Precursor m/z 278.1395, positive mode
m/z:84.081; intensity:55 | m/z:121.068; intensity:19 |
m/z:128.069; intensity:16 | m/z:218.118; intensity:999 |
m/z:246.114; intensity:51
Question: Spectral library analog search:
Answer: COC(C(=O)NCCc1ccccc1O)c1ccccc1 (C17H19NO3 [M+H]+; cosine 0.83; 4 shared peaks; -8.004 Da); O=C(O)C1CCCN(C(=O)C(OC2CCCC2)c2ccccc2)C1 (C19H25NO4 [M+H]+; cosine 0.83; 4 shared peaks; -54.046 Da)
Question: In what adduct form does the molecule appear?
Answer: [M+H]+
Question: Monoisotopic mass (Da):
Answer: 277.1314
Question: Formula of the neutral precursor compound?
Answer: C15H19NO4
Question: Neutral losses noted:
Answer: CH4O (methanol) to 246.114
Question: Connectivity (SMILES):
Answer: C(=O)(O)C1CCCCN1C(=O)C(OC)c1ccccc1
Question: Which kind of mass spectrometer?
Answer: Bruker timsTOF Pro 2
Question: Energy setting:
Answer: 20 eV
Question: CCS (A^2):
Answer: 157.7
